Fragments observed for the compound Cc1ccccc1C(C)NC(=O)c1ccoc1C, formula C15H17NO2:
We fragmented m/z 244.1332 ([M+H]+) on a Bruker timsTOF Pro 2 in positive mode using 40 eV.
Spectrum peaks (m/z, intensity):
77.0386 56 C6H5+
83.0496 69 C5H7O+
91.0548 430 C7H7+
93.0697 64 C7H9+
103.0546 110 C8H7+
104.0621 91 C8H8+
109.0288 289 C6H5O2+
115.0547 40 C9H7+
117.0705 301 C9H9+
119.0862 999 C9H11+
126.0552 61 C6H8NO2+
